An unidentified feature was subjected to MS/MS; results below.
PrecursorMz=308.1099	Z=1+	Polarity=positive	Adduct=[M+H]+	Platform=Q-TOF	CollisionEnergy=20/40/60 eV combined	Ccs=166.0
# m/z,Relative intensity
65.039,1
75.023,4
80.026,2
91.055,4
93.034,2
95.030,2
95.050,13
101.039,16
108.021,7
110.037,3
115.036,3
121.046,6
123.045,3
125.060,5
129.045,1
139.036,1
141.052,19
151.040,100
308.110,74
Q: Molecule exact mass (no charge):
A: 307.1020
Q: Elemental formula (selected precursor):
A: C16H16F2NO3+
Q: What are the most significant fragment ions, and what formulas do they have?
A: 151.040 C8H7O3+, 141.052 C8H7F2+, 123.045 C7H7O2+, 115.036 C6H5F2+, 110.037 C6H6O2+, 95.050 C6H7O+, 91.055 C7H7+, 75.023 C6H3+
Q: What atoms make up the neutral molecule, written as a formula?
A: C16H15F2NO3
Q: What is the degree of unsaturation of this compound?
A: 9
Q: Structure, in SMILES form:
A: c1(F)cccc(CCNC(=O)c2ccc(OC)cc2O)c1F
